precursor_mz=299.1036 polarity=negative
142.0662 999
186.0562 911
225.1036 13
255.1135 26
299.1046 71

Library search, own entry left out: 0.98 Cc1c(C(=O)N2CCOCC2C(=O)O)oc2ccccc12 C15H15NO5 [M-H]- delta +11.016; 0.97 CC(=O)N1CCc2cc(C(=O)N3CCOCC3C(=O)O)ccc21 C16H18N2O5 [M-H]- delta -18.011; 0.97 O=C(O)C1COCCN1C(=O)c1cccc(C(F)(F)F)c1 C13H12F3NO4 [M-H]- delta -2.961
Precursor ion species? [M-H]-
Neutral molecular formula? C16H16N2O4
2D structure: Cc1cc(C(=O)N2CCOCC2C(=O)O)c2ccccc2n1
Instrument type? Bruker timsTOF Pro 2
Energy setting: 20/40/60 eV combined
CCS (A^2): 171.3
